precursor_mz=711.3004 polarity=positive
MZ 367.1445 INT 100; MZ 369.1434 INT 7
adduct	[2M+Na]+
neutral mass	344.1558
formula	C19H24N2O2S
instrument	Bruker timsTOF Pro 2
collision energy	20/40/60 eV combined
ccs	267.7
